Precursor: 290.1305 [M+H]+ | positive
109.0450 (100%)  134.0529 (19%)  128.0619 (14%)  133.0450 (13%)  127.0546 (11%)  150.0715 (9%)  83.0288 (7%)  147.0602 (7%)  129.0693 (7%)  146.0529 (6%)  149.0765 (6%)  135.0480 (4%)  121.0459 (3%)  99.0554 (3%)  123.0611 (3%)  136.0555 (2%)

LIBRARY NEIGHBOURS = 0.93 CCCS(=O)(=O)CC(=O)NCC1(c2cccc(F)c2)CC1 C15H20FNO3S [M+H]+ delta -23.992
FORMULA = C15H16FN3O2
PRECURSOR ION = C15H17FN3O2+
FRAGMENTS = 150.0715 C9H9FN+, 147.0602 C10H8F+, 146.0529 C10H7F+, 134.0529 C9H7F+, 133.0450 C9H6F+, 129.0693 C10H9+, 127.0546 C10H7+, 109.0450 C7H6F+
NAME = 8-fluoro-1-methyl-N-(5-methyl-1,2-oxazol-3-yl)-1,2,3,4-tetrahydroisoquinoline-2-carboxamide
SMILES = Cc1cc(NC(=O)N2CCc3cccc(F)c3C2C)no1
INSTRUMENT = Bruker timsTOF Pro 2
COLLISION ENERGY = 60 eV
CCS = 166.2
